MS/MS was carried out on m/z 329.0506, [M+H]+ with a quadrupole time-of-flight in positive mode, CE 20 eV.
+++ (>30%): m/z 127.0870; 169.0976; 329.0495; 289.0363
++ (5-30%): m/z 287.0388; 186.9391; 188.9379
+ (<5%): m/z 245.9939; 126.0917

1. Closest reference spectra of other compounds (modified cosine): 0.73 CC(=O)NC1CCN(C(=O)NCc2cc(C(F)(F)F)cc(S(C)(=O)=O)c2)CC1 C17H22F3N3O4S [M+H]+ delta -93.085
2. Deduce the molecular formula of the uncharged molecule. C13H17BrN2O3
3. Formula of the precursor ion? C13H18BrN2O3+
4. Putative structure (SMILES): CC(=O)N1CCCN(C(=O)c2oc(Br)cc2C)CC1
5. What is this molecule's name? 1-[4-(5-bromo-3-methylfuran-2-carbonyl)-1,4-diazepan-1-yl]ethan-1-one
